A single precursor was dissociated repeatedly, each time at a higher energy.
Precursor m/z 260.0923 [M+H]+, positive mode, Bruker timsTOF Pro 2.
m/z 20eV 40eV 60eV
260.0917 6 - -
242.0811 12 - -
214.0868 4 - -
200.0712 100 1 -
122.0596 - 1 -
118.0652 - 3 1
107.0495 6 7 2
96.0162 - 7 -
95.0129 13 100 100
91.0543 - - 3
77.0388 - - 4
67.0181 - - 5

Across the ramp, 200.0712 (C12H10NO2+) is the base peak at the low end and 95.0129 (C5H3O2+) at the high end.
Which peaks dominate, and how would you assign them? 242.0811 C14H12NO3+, 200.0712 C12H10NO2+, 95.0129 C5H3O2+. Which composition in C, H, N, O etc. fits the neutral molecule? C14H13NO4. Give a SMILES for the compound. O=C(O)CCc1ccc(NC(=O)c2ccoc2)cc1.
